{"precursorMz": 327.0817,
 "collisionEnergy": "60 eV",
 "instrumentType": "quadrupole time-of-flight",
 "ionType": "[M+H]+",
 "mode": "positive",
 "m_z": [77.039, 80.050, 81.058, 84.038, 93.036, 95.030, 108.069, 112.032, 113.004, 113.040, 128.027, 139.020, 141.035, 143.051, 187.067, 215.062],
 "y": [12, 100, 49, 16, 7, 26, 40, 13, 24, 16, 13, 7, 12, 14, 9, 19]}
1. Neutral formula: C14H15FN2O4S
2. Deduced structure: c1cc(C)cc(NS(=O)(=O)c2cc(OC)c(OC)cc2F)n1
